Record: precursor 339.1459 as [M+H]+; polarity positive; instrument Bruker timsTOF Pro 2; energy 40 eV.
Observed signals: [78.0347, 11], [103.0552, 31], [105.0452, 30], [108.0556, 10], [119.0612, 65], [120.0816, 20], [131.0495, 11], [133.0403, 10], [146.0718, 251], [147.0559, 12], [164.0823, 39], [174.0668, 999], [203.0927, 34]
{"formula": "C18H18N4O3", "fragments": "203.0927 C10H11N4O+, 174.0668 C9H8N3O+, 146.0718 C8H8N3+, 103.0552 C8H7+", "smiles": "Cc1cc2ncc(C(=O)NCC(C(=O)O)c3ccccc3)c(C)n2n1"}
